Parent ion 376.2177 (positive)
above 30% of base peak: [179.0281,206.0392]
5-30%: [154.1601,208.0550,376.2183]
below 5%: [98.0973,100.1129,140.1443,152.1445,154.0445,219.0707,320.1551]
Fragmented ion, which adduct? [M+H]+
What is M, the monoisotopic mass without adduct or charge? 375.2093
Molecular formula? C19H29N5OS
Main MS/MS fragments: 208.0550 C9H10N3OS+; 206.0392 C9H8N3OS+; 154.1601 C10H20N+; 152.1445 C10H18N+; 140.1443 C9H18N+
Which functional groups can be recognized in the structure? amide; tertiary amine; piperidine; pyrazole; thiazole
Identify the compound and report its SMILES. CCc1csc(-n2cc(C(=O)NCC3CCCN(CC(C)C)C3)cn2)n1
Record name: 1-(4-ethyl-1,3-thiazol-2-yl)-N-{[1-(2-methylpropyl)piperidin-3-yl]methyl}-1H-pyrazole-4-carboxamide
Instrument: Bruker timsTOF Pro 2
Collision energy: 40 eV
Collision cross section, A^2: 205.4
